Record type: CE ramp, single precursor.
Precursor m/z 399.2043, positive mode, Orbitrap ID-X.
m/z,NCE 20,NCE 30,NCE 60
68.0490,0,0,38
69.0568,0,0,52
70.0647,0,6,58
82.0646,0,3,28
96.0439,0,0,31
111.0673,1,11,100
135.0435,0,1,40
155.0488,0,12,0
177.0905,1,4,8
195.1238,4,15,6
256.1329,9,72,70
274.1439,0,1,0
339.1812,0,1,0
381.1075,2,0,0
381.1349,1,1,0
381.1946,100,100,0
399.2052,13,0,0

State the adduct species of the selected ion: [M+H]+. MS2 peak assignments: 381.1946 C21H25N4O3+, 256.1329 C16H18NO2+, 195.1238 C9H15N4O+, 135.0435 C8H7O2+, 96.0439 C5H6NO+, 82.0646 C5H8N+, 70.0647 C4H8N+, 69.0568 C4H7N+. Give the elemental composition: C21H26N4O4. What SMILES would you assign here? CC(=O)Nc1cnn(C2CCN(C(=O)COc3cccc4c3OC(C)(C)C4)C2)c1.
